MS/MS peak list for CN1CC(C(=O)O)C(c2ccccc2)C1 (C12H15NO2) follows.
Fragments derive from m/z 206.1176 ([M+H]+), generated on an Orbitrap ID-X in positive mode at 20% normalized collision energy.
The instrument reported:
206.1176:1000 = C12H16NO2+
188.1070:501 = C12H14NO+
145.0648:146 = C10H9O+
129.0698:45 = C10H9+
44.0495:80 = C2H6N+
